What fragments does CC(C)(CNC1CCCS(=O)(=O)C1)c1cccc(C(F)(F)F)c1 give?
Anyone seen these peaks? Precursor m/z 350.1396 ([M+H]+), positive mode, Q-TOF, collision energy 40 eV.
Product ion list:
85.0109 (2), 133.0321 (14), 150.0586 (12), 153.0512 (2), 159.0418 (100), 173.0575 (7)
